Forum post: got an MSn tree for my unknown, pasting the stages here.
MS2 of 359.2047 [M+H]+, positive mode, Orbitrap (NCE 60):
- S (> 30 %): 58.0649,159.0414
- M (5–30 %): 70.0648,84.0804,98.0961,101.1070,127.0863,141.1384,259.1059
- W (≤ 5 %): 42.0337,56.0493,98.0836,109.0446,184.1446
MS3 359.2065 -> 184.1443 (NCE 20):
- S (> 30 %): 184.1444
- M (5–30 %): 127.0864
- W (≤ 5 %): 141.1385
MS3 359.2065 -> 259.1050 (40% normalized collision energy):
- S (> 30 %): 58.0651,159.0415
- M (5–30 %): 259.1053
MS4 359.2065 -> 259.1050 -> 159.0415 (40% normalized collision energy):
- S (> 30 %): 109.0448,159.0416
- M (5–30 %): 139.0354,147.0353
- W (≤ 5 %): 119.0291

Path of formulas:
C17H26F3N4O+ -(C8H8F3N)-> C9H18N3O+
C17H26F3N4O+ -(C5H12N2)-> C12H14F3N2O+ -(C4H8N2O)-> C8H6F3+
Formula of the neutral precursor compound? C17H25F3N4O
Chemical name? 3-[1-(4-methylpiperazin-1-yl)propan-2-yl]-1-{[3-(trifluoromethyl)phenyl]methyl}urea
Inferred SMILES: CC(CN1CCN(C)CC1)NC(=O)NCc1cccc(C(F)(F)F)c1
